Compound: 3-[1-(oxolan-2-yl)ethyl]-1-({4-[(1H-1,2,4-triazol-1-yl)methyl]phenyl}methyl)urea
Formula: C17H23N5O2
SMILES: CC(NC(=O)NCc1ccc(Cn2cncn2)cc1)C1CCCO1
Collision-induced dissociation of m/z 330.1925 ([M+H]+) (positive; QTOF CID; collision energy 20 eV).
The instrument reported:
330.1925 (18), 261.1600 (36), 215.0922 (5), 189.1141 (7), 172.0877 (4), 120.0810 (5), 116.1078 (100), 99.0810 (30)
